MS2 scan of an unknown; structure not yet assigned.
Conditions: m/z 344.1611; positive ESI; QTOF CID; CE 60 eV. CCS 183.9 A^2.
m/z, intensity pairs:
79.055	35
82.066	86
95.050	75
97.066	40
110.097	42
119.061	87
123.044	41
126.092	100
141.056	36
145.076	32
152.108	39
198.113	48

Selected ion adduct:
[M+H]+
Enter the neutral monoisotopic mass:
343.1532
What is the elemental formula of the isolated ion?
C18H22N3O4+
The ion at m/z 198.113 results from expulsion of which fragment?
C8H6N2O
Formula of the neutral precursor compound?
C18H21N3O4
Notes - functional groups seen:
carboxylic acid, amide, benzene ring, pyrrolidine, imidazole
Structural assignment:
CC(C(=O)N1CC2COCCC2(C(=O)O)C1)n1cnc2ccccc21
